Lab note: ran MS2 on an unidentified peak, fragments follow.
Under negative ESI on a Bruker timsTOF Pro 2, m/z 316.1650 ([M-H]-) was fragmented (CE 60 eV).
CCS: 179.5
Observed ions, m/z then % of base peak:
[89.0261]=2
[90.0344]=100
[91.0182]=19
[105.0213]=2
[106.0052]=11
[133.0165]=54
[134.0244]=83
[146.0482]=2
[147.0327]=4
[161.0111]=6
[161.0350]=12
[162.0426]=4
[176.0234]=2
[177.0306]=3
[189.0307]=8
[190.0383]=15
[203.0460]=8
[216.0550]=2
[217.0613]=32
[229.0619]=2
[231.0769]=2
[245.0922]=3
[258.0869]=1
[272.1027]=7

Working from [M-H]-: M = 316.1650 + 1.0073 = 317.1723 Da.
Within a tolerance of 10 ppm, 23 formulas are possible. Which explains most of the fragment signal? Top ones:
C12H24ClN7O -2.6 ppm, 90%
C17H23N3O3 -5.3 ppm, 99%
C10H23N9OS -7.4 ppm, 97%
Tie-break: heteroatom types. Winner C17H23N3O3 (-5.3 ppm, RDBE 8); runner-up C10H23N9OS needs more element kinds.
Working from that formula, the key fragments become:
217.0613 C11H9N2O3-, loss of C6H13N
190.0383 C9H6N2O3-, loss of C8H16N
189.0307 C9H5N2O3-, loss of C8H17N
161.0350 C8H5N2O2-, loss of C9H17NO
134.0244 C7H4NO2-, loss of C10H18N2O
133.0165 C7H3NO2-, loss of C10H19N2O
90.0344 C6H4N-, loss of C11H18N2O3
The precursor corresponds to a C17H23N3O3 species with structure O=c1[nH]c2c(C(=O)NCC3CCCN(C(C)C)C3)cccc2o1.
